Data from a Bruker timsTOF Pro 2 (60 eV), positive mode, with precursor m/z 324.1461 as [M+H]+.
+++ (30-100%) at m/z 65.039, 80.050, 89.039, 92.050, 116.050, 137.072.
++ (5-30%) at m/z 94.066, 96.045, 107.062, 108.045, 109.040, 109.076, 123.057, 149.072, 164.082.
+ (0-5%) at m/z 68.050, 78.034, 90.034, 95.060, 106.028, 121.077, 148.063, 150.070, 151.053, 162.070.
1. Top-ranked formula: C17H17N5O2
2. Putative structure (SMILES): Cn1cnc2c(c1=O)CCN(C(=O)NCc1ccc(C#N)cc1)C2
